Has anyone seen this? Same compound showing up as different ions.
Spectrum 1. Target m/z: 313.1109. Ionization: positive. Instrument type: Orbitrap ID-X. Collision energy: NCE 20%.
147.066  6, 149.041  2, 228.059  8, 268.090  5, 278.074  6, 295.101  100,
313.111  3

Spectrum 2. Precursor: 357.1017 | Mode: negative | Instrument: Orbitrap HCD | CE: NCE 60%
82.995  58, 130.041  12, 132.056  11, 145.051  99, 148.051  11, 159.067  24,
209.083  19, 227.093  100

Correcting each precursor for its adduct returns 312.1036 from 313.1109 as [M+H]+, 312.1035 from 357.1017 as [M+HCOO]-.
Formula	C16H16N4OS
Fragments	from the [M+H]+ precursor, 295.101 C16H15N4S+, 278.074 C16H12N3S+, 147.066 C7H7N4+
Smiles	OC(CNc1ncnc2ncccc12)(c1cccs1)C1CC1
